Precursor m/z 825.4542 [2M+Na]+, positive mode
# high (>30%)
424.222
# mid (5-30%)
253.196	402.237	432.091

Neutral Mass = 401.2315
Formula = C22H31N3O4
Groups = amide; methoxy; tertiary amine; nitrile; benzene ring; piperidine; morpholine
Smiles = COc1cc(C#N)ccc1OCCCC(=O)N1CCCC(CN2CCOCC2)C1
Instrument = Bruker timsTOF Pro 2
Collision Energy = stepped 20/40/60 eV
Ccs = 280.7
